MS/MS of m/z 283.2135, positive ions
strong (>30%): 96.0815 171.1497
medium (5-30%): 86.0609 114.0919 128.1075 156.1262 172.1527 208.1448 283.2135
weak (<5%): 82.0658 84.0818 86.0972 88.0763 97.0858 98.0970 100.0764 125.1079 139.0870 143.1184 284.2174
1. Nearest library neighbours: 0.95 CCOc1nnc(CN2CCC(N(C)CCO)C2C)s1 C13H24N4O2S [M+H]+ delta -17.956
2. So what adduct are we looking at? [M+H]+
3. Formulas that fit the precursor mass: C11H27FN4O3 (-1.8 ppm), C14H26N4O2 (+2.3 ppm), C9H27ClN8 (+5.3 ppm)
4. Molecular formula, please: C14H26N4O2
5. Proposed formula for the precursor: C14H27N4O2+
6. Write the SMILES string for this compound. CC(C)c1nnc(CN2CCC(N(C)CCO)C2C)o1
7. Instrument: Bruker timsTOF Pro 2
8. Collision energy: stepped 20/40/60 eV
9. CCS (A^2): 167.7
